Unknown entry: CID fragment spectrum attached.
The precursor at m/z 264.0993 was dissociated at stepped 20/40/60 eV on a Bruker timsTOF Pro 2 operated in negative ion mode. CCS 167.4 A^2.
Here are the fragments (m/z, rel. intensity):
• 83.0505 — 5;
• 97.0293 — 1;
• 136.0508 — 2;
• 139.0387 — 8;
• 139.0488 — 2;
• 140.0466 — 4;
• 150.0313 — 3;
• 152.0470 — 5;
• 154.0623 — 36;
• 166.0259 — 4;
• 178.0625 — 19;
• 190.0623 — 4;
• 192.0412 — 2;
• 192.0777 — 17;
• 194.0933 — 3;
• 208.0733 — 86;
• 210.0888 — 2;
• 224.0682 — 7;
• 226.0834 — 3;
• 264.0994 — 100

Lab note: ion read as [M-H]-, so M = 264.0993 + 1.0073 = 265.1066 Da.
Within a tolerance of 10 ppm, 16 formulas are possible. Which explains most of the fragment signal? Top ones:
C12H15N3O4 +1.2 ppm, 99%
C10H17F2N3OS +2.0 ppm, 100%
C10H20NO5P -5.0 ppm, 99%
Candidate C12H15N3O4 preferred (+1.2 ppm, RDBE 7); candidates such as C10H17F2N3OS achieve the same coverage only with more heteroatom kinds.
Fragment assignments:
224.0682 C9H10N3O4-, loss of C3H4
208.0733 C9H10N3O3-, loss of C3H4O
192.0777 C9H10N3O2-, loss of C3H4O2
190.0623 C9H8N3O2-, loss of C3H6O2 (methyl acetate or propionic acid)
178.0625 C8H8N3O2-, loss of C4H6O2
166.0259 C6H4N3O3-, loss of C6H10O
154.0623 C6H8N3O2-, loss of C6H6O2
152.0470 C6H6N3O2-, loss of C6H8O2
83.0505 C5H7O-, loss of C7H7N3O3
Annotation: C#CCOCCC(=O)Nc1cc(C(=O)OC)nn1C, C12H15N3O4
